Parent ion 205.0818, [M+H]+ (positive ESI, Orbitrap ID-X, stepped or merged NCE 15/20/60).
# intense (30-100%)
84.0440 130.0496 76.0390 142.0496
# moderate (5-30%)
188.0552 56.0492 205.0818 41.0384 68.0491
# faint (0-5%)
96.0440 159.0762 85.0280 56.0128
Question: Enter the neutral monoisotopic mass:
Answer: 204.0746
Question: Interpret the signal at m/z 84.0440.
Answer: C4H6NO+
Question: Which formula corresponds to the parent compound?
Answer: C7H12N2O5
Question: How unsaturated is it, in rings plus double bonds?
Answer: 3
Question: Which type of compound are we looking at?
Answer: Organic acids and derivatives / Carboxylic acids and derivatives
Question: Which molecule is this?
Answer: gamma-Glu-Gly
Question: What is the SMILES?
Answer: NC(CCC(=O)NCC(=O)O)C(=O)O
Question: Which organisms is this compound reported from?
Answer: Dietes robinsoniana, Dietes iridioides and 2 more
